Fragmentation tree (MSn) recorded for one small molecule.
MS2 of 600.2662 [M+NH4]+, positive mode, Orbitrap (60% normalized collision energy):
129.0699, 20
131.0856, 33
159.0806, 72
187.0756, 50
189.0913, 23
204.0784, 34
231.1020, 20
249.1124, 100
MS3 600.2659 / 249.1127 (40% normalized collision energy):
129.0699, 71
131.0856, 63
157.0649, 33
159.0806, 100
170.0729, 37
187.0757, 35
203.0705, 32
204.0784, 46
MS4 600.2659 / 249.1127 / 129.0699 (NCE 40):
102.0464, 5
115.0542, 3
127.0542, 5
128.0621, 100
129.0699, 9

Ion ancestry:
C28H42NO13+, minus C14H25NO9 gives C14H17O4+
{"formula": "C28H38O13", "class": "Lignans, neolignans and related compounds / Lignan glycosides", "smiles": "O(C)c1cc2c(c(OC)c1OC1OC(CO)C(O)C(O)C1O)CC(CO)C(CO)C2c1cc(OC)c(O)c(OC)c1"}
